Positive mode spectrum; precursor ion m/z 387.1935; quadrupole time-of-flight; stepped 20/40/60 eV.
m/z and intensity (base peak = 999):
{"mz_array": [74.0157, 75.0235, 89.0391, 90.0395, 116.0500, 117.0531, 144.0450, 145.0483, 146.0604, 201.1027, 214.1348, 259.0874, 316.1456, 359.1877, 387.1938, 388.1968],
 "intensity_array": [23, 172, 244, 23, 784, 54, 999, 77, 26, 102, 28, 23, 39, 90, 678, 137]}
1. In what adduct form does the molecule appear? [M+H]+
2. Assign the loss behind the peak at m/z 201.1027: C10H10N4
3. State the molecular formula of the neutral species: C22H22N6O
4. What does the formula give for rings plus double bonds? 15
5. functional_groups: amide; tertiary amine; nitrile; benzene ring
6. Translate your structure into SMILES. N#Cc1ccc(CN2CCCN(C(=O)c3cccc(-n4ccnn4)c3)CC2)cc1
